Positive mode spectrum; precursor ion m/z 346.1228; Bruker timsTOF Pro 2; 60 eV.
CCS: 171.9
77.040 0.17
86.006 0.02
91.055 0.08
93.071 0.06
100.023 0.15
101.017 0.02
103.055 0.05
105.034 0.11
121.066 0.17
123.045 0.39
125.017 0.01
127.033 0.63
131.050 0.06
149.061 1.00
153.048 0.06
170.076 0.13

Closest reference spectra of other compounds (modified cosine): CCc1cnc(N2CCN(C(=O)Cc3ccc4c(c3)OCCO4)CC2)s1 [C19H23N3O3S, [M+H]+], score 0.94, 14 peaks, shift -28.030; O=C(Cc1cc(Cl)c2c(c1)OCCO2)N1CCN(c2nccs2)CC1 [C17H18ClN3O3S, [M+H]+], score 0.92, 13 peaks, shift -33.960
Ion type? [M+H]+
Anyone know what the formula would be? C17H19N3O3S
Number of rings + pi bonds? 10
SMILES: O=C(Cc1ccc2c(c1)OCCO2)N1CCN(c2nccs2)CC1
Identity: 2-(2,3-dihydro-1,4-benzodioxin-6-yl)-1-[4-(1,3-thiazol-2-yl)piperazin-1-yl]ethan-1-one
